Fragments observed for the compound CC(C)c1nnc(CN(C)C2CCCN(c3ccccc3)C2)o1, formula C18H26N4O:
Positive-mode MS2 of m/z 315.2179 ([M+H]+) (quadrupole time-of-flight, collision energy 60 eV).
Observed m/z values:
strong (>30%): 160.112 158.097 132.081 130.065 118.065 104.050 77.038
medium (5-30%): 146.097 145.089 144.081 143.073 117.057 106.065 91.054
weak (<5%): 156.081 115.054
